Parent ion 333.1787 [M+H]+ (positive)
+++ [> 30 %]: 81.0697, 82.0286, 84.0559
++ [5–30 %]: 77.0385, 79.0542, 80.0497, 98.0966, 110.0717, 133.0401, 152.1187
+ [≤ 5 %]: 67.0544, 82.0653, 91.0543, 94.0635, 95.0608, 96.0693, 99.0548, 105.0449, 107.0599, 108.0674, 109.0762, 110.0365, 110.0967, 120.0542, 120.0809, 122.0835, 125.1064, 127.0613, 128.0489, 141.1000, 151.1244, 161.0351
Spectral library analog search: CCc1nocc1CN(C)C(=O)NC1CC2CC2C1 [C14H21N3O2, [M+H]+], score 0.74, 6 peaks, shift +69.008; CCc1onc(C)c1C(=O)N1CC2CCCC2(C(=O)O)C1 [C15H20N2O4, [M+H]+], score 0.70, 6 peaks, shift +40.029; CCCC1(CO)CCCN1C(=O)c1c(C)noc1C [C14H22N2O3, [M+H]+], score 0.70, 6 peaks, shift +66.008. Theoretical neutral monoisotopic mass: 332.1709. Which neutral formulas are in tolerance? C17H27F2O2P (-0.8 ppm), C14H20N8O2 (+1.5 ppm), C18H30ClFS (-8.0 ppm); 34 CHNOPSFCl formulas within 10 ppm. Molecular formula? C14H20N8O2. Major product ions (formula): 98.0966 C6H12N+; 84.0559 C3H6N3+; 82.0286 C4H4NO+; 81.0697 C6H9+; 79.0542 C6H7+. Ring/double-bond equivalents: 9. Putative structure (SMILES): Cn1nncc1C(=O)NC1CCCCC1NC(=O)c1cnnn1C. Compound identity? 1-methyl-N-[(1R,2S)-2-(1-methyl-1H-1,2,3-triazole-5-amido)cyclohexyl]-1H-1,2,3-triazole-5-carboxamide. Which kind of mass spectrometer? Bruker timsTOF Pro 2. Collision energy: 60 eV. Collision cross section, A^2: 185.4.
